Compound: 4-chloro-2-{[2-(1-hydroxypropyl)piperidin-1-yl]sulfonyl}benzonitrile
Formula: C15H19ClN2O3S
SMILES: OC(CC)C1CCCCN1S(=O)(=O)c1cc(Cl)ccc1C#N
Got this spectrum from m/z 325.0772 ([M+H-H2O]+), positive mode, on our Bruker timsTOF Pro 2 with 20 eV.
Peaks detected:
>30% at m/z 283.0309 [C12H12ClN2O2S+] 325.0776 [C15H18ClN2O2S+].
5-30% at m/z 97.0888 [C6H11N+] 109.1013 [C8H13+] 124.1124 [C8H14N+] 216.9853.
<5% at m/z 67.0541 [C5H7+] 81.0699 [C6H9+].
Ion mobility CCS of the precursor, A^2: 165.2
